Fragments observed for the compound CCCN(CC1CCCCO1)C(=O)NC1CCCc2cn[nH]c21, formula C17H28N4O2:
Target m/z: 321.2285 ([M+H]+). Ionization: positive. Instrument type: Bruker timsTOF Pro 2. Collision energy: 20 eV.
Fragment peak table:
121.0765 7 C7H9N2+
158.1545 100 C9H20NO+
184.1335 26 C10H18NO2+
201.1601 28 C10H21N2O2+
321.2288 21 C17H29N4O2+
CCS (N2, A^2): 178.5
